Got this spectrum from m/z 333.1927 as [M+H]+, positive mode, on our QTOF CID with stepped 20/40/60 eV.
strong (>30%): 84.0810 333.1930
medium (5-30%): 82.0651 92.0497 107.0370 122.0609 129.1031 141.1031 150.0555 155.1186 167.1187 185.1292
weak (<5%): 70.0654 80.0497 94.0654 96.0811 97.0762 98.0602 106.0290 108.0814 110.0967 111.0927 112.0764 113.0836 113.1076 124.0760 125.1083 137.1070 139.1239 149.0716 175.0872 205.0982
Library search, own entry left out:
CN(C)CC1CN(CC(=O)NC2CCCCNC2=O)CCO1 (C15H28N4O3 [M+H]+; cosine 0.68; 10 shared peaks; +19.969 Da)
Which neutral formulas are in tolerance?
C10H24N10OS (-0.3 ppm), C12H27F3N4OS (-1.0 ppm), C17H24N4O3 (+1.8 ppm), C13H20N10O (+9.8 ppm); 26 CHNOPSFCl formulas within 10 ppm
Empirical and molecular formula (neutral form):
C17H24N4O3
Write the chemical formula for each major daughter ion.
167.1187 C9H15N2O+; 155.1186 C8H15N2O+; 150.0555 C8H8NO2+; 141.1031 C7H13N2O+; 122.0609 C7H8NO+; 92.0497 C6H6N+; 84.0810 C5H10N+; 82.0651 C5H8N+
Top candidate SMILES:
COc1cncc(C(=O)NC2CN(C3CCCN(C)C3=O)C2)c1C
